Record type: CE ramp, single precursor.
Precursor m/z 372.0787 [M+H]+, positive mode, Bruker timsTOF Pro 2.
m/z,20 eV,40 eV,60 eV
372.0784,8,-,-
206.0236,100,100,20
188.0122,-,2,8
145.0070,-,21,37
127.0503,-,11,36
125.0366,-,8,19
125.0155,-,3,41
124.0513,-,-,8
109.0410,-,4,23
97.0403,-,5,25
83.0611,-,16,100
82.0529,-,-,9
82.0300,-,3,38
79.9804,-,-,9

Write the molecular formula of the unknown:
C15H18ClN3O4S
Output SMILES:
Cn1ncc(C(=O)O)c1S(=O)(=O)NC(C)(C)Cc1ccccc1Cl
